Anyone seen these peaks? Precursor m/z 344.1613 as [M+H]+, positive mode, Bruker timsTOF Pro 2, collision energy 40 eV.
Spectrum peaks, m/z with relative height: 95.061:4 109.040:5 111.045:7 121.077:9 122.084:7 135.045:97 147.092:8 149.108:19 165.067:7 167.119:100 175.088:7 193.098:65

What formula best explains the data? C18H21N3O4. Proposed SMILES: n1ccn(C)c1C1OCCCC1C(=O)NCc1ccc2c(c1)OCO2.
